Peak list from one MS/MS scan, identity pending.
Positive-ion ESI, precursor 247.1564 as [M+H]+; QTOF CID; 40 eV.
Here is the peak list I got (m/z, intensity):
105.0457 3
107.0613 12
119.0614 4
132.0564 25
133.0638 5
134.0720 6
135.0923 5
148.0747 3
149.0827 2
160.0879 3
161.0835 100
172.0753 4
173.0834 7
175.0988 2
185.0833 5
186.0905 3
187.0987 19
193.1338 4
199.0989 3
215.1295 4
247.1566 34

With [M+H]+ as the ion type, we get M = 247.1564 - 1.0073 = 246.1491.
With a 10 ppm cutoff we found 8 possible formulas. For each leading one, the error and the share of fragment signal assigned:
C11H23N2O2P -2.4 ppm, 70%
C12H23ClN2O -3.1 ppm, 62%
C13H18N4O +4.3 ppm, 96%
C12H22O5 +9.7 ppm, 66%
best_formula=C13H18N4O ppm_error=+4.3 rdbe=7
Explained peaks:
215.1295 C12H15N4+, loss of methanol (CH4O)
199.0989 C11H11N4+, loss of C2H8O
187.0987 C10H11N4+, loss of C3H8O
185.0833 C10H9N4+, loss of C3H10O
173.0834 C9H9N4+, loss of C4H10O
161.0835 C8H9N4+, loss of C5H10O
134.0720 C7H8N3+, loss of C6H11NO
132.0564 C7H6N3+, loss of C6H13NO
Putative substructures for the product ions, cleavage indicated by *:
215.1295 *C1CCN(c2cc(C)cc3ncnn23)CC1
199.0989 *c1cc(N2CCC(*)CC2)n2ncnc2c1
134.0720 *c1cc(C)cc2ncnn12
132.0564 *c1cc(C)cc2ncnn12
So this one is 4-methoxy-1-{7-methyl-[1,2,4]triazolo[1,5-a]pyridin-5-yl}piperidine, C13H18N4O, with SMILES COC1CCN(c2cc(C)cc3ncnn23)CC1.
